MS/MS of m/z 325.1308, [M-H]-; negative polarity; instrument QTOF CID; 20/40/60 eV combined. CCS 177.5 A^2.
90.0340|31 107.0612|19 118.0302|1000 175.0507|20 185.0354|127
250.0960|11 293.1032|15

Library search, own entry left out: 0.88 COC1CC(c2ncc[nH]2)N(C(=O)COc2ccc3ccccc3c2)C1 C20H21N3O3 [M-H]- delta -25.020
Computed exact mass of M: 326.1379
What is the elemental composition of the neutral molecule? C17H18N4O3
What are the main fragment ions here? 185.0354 C10H5N2O2-; 118.0302 C7H4NO-; 90.0340 C6H4N-
Total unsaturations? 11
What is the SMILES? COC1CC(c2ncc[nH]2)N(C(=O)COc2ccccc2C#N)C1
